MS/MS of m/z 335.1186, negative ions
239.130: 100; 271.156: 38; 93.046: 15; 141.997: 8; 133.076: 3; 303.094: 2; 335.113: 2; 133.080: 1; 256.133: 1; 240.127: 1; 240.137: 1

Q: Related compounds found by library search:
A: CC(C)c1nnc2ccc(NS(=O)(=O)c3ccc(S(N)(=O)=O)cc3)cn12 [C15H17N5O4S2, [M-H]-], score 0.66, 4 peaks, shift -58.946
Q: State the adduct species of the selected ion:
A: [M-H]-
Q: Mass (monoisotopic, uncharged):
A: 336.1256
Q: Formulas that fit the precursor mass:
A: C15H20N4O3S (+0.8 ppm), C10H23F2N2O6P (-0.9 ppm), C12H19ClF2N6O (-5.4 ppm), C11H21F4N2O3P (+9.8 ppm); 65 CHNOPSFCl formulas within 10 ppm
Q: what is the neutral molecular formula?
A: C15H20N4O3S
Q: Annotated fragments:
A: 141.997 C5H4NO2S-, 93.046 C5H5N2-
Q: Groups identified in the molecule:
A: methoxy, sulfonamide, pyridine, pyrrolidine, imidazole
Q: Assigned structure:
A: COC1CC(c2nc(C)c(C)[nH]2)N(S(=O)(=O)c2ccccn2)C1
Q: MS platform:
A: Bruker timsTOF Pro 2
Q: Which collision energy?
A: 20 eV
Q: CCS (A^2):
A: 181.0
